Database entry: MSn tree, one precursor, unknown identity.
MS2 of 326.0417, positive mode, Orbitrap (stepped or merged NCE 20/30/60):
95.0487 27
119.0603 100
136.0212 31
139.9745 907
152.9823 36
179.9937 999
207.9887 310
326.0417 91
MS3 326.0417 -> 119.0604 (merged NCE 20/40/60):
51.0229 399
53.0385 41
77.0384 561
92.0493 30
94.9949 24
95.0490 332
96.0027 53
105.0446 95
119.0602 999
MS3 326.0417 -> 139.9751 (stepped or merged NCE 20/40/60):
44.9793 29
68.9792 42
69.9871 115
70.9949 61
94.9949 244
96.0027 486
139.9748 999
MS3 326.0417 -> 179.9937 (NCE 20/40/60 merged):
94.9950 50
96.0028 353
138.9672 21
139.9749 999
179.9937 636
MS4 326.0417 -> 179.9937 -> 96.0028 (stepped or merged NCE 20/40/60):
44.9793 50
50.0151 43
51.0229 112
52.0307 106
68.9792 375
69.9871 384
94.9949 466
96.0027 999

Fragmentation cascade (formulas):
C16H12N3OS2+ -(C9H5NOS2)-> C7H7N2+
C16H12N3OS2+ -(C8H6N2O)-> C8H6NS2+
{"adduct": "[M+H]+", "formula": "C16H11N3OS2", "smiles": "c1ccc(-c2noc(Cc3nc(-c4cccs4)cs3)n2)cc1"}
